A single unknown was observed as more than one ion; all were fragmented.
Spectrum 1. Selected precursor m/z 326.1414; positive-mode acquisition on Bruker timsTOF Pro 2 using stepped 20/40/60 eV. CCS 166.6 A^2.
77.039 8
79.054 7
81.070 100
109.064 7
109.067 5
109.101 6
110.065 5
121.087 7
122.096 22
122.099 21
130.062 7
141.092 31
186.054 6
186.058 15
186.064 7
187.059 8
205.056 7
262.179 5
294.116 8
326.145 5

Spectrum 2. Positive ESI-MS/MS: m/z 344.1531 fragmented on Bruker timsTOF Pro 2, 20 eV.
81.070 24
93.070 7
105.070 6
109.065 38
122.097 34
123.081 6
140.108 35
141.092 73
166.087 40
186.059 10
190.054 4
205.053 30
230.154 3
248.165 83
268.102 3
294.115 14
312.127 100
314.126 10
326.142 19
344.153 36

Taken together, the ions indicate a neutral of 343.1447 from 326.1414 as [M+H-H2O]+, 343.1458 from 344.1531 as [M+H]+.
From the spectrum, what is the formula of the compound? C16H25NO5S
Which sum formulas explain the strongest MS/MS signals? from the [M+H]+ precursor, 312.127 C15H22NO4S+, 141.092 C8H13O2+, 140.108 C8H14NO+, 122.097 C8H12N+, 109.065 C7H9O+
Structure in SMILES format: C1(S(=O)(=O)N2CC3CC4CC3C2C4O)CCCCC1C(=O)OC
Known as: methyl 2-({2-hydroxy-4-azatricyclo[4.2.1.0,3,7]nonan-4-yl}sulfonyl)cyclohexane-1-carboxylate
